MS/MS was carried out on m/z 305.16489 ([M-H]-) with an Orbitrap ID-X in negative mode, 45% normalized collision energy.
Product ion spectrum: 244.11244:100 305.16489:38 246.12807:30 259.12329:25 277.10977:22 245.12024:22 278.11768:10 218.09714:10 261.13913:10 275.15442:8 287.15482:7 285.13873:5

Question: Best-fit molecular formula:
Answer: C20H22N2O
Question: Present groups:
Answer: alcohol, secondary amine, benzene ring, indole
Question: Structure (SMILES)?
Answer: OCCNC1CCCc2c1[nH]c1ccc(-c3ccccc3)cc21
Question: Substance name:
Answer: CASIN
